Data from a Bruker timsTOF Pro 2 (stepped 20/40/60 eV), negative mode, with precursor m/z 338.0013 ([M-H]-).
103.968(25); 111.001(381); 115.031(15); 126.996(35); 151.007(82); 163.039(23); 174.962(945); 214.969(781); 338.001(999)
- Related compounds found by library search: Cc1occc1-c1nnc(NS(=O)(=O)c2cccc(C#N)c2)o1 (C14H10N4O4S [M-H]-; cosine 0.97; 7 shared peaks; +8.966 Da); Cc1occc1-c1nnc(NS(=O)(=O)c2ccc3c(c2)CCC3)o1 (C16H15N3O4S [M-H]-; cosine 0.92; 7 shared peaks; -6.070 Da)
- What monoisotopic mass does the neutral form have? 339.0081
- Which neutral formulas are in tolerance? C10H13NO8S2 (+0.9 ppm), C13H10ClN3O4S (+1.5 ppm), C9H17ClF2NO2PS2 (-2.7 ppm); 109 CHNOPSFCl formulas within 10 ppm
- Which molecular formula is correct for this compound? C13H10ClN3O4S
- Major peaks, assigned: 174.962 C6H4ClO2S-; 111.001 C6H4Cl-
- Neutral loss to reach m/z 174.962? C7H5N3O2
- Functional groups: sulfonamide; benzene ring; furan; aryl chloride
- Deduced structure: Cc1occc1-c1nnc(NS(=O)(=O)c2ccc(Cl)cc2)o1
